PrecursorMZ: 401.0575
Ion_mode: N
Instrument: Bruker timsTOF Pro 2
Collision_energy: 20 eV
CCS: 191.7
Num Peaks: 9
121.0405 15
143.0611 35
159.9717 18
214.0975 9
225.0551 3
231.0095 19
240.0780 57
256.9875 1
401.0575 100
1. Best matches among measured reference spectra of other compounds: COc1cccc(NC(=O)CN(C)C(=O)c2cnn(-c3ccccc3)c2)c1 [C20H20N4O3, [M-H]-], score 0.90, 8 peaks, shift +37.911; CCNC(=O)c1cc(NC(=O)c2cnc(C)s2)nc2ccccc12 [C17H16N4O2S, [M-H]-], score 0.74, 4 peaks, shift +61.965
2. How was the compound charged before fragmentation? [M-H]-
3. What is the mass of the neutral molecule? 402.0650
4. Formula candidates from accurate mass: C19H16Cl2N4O2 (-0.6 ppm), C10H20F2O12S (+1.1 ppm), C10H20ClN6O5PS (+1.4 ppm), C11H22ClF2O9P (-2.6 ppm), C11H18F4O9S (+10.0 ppm); 252 CHNOPSFCl formulas within 10 ppm
5. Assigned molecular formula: C19H16Cl2N4O2
6. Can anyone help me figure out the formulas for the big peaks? 240.0780 C13H10N3O2-, 231.0095 C9H9Cl2N2O-, 143.0611 C9H7N2-
7. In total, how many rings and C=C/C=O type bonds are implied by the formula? 13
8. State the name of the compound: N-(3,4-dichlorophenyl)-2-[N-methyl-1-(1-phenyl-1H-pyrazol-4-yl)formamido]acetamide
9. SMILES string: CN(CC(=O)Nc1ccc(Cl)c(Cl)c1)C(=O)c1cnn(-c2ccccc2)c1
